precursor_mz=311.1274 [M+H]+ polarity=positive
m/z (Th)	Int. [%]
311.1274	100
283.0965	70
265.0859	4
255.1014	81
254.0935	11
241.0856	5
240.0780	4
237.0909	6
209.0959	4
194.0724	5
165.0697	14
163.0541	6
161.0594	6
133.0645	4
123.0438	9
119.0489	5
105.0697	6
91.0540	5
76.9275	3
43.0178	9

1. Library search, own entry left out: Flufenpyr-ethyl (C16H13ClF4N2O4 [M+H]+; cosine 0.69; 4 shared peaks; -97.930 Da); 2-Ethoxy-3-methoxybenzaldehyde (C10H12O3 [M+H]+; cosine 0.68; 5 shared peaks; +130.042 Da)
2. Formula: C19H18O4
3. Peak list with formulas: 283.0965 C17H15O4+, 255.1014 C16H15O3+, 254.0935 C16H14O3+
4. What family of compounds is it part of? Organoheterocyclic compounds > Cycloheptafurans
5. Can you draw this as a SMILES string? CCOc1cc(-c2ccc(O)cc2)cc(=O)c2c(C)oc(C)c12
6. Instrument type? Orbitrap ID-X, MSn scans merged into one pseudo-MS2
7. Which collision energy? NCE 20/40/45/60 merged
